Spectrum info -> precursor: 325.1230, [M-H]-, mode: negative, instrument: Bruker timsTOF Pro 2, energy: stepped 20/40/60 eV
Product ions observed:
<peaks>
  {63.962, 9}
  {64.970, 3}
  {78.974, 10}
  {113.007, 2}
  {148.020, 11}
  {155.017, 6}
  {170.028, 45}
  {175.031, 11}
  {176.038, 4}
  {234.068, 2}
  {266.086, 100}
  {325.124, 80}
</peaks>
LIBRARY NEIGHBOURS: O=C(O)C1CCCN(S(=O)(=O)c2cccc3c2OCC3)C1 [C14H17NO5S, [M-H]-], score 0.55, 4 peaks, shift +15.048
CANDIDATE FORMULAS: C13H16F2N6O2 (0.0 ppm), C15H22N2O4S (+0.8 ppm), C18H21F3S (-4.1 ppm), C7H18F4N6O4 (-7.0 ppm), C15H23ClN4S (-9.0 ppm); 53 CHNOPSFCl formulas within 10 ppm
FORMULA: C15H22N2O4S
PRECURSOR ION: C15H21N2O4S-
FRAGMENTS: 266.086 C13H16NO3S-; 170.028 C7H8NO2S-; 155.017 C7H7O2S-; 78.974 HNO2S-; 63.962 O2S-
GROUPS: amide; sulfonamide; benzene ring
SMILES: NC(=O)CC(NS(=O)(=O)Cc1ccccc1)C1CCOCC1
